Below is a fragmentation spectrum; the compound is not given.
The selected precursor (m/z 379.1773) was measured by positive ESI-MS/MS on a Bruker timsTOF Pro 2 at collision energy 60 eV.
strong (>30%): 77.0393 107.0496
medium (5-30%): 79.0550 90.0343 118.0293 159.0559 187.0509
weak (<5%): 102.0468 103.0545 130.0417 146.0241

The [M+H]+ assignment implies a neutral mass of 379.1773 - 1.0073 = 378.1700 Da.
My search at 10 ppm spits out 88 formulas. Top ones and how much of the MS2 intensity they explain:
C14H22N10OS +0.4 ppm, 100%
C18H23FN4O4 -0.8 ppm, 100%
C19H27N2O4P -2.2 ppm, 100%
C21H22N4O3 +2.2 ppm, 100%
Parsimony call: C21H22N4O3 (+2.2 ppm, RDBE 13) beats C14H22N10OS, which covers the fragments equally but needs more heteroatom kinds.
Assign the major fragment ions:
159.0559 C9H7N2O+, loss of C12H16N2O2
118.0293 C7H4NO+, loss of C14H19N3O2
107.0496 C7H7O+, loss of C14H16N4O2
90.0343 C6H4N+, loss of C15H19N3O3
77.0393 C6H5+, loss of C15H18N4O3; phenyl
Fragment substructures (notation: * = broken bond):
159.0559 *c1cccc(-c2nnc(C)o2)c1
107.0496 *Cc1cccc(O)c1
Our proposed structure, Cc1nnc(-c2cccc(C(=O)N3CCN(Cc4cccc(O)c4)CC3)c2)o1, matches the formula C21H22N4O3.
